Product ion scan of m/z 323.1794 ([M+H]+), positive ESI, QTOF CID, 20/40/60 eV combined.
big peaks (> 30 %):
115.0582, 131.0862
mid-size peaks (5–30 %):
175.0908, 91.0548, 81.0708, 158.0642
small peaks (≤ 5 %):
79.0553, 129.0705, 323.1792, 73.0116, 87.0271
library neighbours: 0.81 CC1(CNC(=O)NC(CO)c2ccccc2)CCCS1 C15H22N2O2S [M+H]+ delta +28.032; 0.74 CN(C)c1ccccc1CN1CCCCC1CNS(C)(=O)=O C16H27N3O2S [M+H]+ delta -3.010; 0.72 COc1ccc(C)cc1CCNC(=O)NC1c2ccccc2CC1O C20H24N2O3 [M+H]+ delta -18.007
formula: C17H26N2O2S
precursor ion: C17H27N2O2S+
fragments: 175.0908 C7H15N2OS+, 131.0862 C10H11+, 115.0582 C6H11S+
rdbe: 6
smiles: C(=O)(NCC1(C)CCCS1)NC(CCCO)c1ccccc1
